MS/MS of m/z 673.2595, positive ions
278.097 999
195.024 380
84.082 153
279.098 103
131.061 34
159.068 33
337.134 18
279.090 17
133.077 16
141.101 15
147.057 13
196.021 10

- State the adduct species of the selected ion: [2M+H]+
- Calc. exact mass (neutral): 336.1256
- Top-ranked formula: C15H20N4O3S
- What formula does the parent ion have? C30H41N8O6S2+
- Substructure-indicative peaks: 84.082 = tetrahydropyridinium (piperidine type)
- SMILES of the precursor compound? CNC(=O)C1CCCCN1S(=O)(=O)c1ccc2c(c1)ncn2C
- MS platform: Bruker timsTOF Pro 2
- Collision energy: 60 eV
- CCS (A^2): 244.6
